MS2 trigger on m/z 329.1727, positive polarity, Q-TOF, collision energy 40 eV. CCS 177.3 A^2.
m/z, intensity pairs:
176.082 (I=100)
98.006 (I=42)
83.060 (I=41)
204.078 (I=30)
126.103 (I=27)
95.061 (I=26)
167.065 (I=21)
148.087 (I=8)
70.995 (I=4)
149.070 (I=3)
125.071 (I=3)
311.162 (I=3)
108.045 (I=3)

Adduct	[M+H]+
Formula	C16H20N6O2
Groups	amide, imidazole, pyrazole, pyrimidine
Smiles	Cc1nc2cc(=O)[nH]n2c(C)c1CC(=O)N(C)CCc1c[nH]cn1
